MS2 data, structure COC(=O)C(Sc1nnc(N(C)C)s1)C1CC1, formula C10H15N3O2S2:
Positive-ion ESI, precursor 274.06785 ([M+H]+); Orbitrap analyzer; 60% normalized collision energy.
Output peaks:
major (30-100%):
53.03841 [C4H5+]
moderate (5-30%):
44.04937 [C2H6N+], 55.05407 [C4H7+], 70.05236, 71.04899 [C4H7O+], 71.06012, 76.02136, 81.03331 [C5H5O+], 85.06458 [C5H9O+], 88.02140, 104.04018, 162.01570 [C4H8N3S2+]
minor (0-5%):
41.03848 [C3H5+], 43.01774 [C2H3O+], 55.01770 [C3H3O+], 56.04933, 113.05971 [C6H9O2+], 128.02773 [C4H6N3S+]
